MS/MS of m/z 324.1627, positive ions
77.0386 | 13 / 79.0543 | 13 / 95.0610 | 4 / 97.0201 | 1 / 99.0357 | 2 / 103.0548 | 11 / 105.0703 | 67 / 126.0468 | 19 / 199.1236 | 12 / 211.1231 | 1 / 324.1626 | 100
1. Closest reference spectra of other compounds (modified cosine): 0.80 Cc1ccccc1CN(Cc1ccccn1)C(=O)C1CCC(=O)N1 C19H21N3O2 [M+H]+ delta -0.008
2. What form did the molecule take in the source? [M+H]+
3. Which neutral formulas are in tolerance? C7H21ClF3N9 (-2.0 ppm), C18H18FN5 (+2.5 ppm), C11H26N5O2PS (+2.9 ppm), C15H24F3NOS (+7.3 ppm), C13H27ClN3O2P (+7.7 ppm); 28 CHNOPSFCl formulas within 10 ppm
4. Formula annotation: C18H18FN5
5. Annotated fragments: 126.0468 C5H5FN3+, 105.0703 C8H9+, 77.0386 C6H5+
6. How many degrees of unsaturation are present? 12
7. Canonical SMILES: Fc1cnc(N2CCc3c(ncn3CCc3ccccc3)C2)nc1
8. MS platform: Bruker timsTOF Pro 2
9. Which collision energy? 20/40/60 eV combined
10. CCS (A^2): 173.6
